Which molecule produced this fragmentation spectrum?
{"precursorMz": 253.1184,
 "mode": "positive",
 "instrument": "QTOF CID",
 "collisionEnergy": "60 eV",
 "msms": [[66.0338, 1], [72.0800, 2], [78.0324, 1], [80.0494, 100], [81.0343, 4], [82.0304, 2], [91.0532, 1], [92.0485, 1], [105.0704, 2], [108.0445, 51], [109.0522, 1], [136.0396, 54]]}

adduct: [M+H]+
precursor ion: C12H17N2O4+
fragments: 136.0396 C7H6NO2+; 108.0445 C6H6NO+; 81.0343 C5H5O+; 80.0494 C5H6N+
formula: C12H16N2O4
rdbe: 6
smiles: CCCN(CC(=O)O)C(=O)c1ccc(C)[nH]c1=O
name: 2-[1-(6-methyl-2-oxo-1,2-dihydropyridin-3-yl)-N-propylformamido]acetic acid
